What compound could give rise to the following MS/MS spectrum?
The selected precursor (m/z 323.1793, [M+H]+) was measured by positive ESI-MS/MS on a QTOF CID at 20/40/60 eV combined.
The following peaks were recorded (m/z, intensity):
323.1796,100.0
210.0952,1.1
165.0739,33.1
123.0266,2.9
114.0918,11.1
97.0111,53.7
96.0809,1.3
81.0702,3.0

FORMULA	C17H26N2O2S
SMILES	O=C(NCC1CNCCCO1)C1(c2cccs2)CCCCC1
